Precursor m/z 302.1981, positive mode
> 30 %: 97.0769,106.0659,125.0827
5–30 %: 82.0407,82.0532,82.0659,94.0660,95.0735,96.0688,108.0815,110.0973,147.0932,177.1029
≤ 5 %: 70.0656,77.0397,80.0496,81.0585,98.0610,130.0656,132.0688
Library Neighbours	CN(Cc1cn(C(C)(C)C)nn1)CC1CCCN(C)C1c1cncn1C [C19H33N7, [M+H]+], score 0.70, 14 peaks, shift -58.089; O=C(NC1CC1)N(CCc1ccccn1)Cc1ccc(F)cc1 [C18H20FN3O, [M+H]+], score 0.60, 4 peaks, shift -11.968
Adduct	[M+H]+
Formula	C16H23N5O
Fragments	177.1029 C10H13N2O+, 147.0932 C9H11N2+, 125.0827 C5H9N4+, 108.0815 C7H10N+, 106.0659 C7H8N+, 94.0660 C6H8N+, 82.0532 C4H6N2+, 82.0407 C3H4N3+
Smiles	CN(CC(=O)Nc1ccccc1)Cc1cn(C(C)(C)C)nn1
Instrument	Bruker timsTOF Pro 2
Collision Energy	40 eV
Ccs	179.1
